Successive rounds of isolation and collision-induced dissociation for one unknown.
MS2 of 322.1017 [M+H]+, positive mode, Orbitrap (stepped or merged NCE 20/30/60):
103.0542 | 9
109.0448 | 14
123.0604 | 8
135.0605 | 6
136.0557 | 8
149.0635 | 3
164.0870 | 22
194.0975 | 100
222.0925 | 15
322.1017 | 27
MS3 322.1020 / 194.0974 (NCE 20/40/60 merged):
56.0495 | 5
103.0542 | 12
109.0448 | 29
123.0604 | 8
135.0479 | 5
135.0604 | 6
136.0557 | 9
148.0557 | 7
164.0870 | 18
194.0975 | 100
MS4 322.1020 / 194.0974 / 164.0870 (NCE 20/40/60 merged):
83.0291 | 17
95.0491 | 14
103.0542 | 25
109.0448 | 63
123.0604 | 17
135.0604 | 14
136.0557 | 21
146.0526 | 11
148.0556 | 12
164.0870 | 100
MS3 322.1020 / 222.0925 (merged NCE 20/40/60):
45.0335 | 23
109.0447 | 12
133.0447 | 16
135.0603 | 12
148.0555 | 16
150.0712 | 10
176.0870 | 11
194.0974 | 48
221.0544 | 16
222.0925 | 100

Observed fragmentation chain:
C15H17FN3O2S+, minus C4H4N2OS gives C11H13FNO+, minus CH2O gives C10H11FN+
C15H17FN3O2S+, minus C3H4N2S gives C12H13FNO2+
1. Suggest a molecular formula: C15H16FN3O2S
2. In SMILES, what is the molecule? O=C(CN1CCOC(c2cccc(F)c2)C1)Nc1nccs1
3. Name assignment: 2-[2-(3-fluorophenyl)morpholin-4-yl]-N-(1,3-thiazol-2-yl)acetamide
